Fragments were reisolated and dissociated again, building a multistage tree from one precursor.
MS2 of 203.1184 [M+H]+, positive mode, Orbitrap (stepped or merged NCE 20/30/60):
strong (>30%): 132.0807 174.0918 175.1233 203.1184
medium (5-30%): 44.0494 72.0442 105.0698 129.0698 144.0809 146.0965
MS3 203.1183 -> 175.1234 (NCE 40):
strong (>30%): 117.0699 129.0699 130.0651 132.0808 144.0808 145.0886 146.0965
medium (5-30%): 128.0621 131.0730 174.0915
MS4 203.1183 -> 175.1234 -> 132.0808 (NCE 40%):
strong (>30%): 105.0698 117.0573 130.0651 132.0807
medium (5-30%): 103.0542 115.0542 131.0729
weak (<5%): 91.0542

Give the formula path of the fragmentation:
C12H15N2O+ -(CO)-> C11H15N2+ -(C2H5N)-> C9H10N+
1. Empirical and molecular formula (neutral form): C12H14N2O
2. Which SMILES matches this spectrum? O=C1CNCC2c3ccccc3CCN12
3. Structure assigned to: L-Praziquanamine
